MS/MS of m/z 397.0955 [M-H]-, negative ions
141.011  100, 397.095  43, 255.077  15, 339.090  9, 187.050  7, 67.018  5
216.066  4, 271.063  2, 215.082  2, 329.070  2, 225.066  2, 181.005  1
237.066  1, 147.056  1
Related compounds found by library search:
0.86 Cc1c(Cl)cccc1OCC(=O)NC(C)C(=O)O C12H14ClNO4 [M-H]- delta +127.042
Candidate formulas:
C15H11F5N8 (+0.2 ppm), C21H19ClN2O4 (-1.4 ppm), C11H22N6O6S2 (-3.6 ppm), C11H19F5N4O4S (-4.9 ppm); 96 CHNOPSFCl formulas within 5 ppm
Elemental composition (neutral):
C21H19ClN2O4
Annotate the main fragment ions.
339.090 C19H16ClN2O2-; 255.077 C14H11N2O3-; 187.050 C10H7N2O2-; 141.011 C7H6ClO-; 67.018 C4H3O-
What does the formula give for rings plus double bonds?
13
In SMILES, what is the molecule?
C(=O)(Nc1ccc(C)c(NC(=O)COc2ccc(Cl)cc2C)c1)c1ccco1
MS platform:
Orbitrap ID-X
Collision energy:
stepped or merged NCE 20/30/60
